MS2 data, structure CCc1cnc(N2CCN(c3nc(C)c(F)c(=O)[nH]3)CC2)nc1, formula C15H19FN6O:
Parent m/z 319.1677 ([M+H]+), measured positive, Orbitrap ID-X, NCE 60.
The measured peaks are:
Ion m/z:
108.080; 123.091; 124.087; 127.030; 128.050; 135.079; 150.102; 153.046; 170.072; 176.118
intensity:
83; 78; 40; 59; 58; 152; 999; 220; 562; 46
annotation:
-; -; C6H10N3+; C5H4FN2O+; -; -; C8H12N3+; C7H6FN2O+; C7H9FN3O+; C10H14N3+
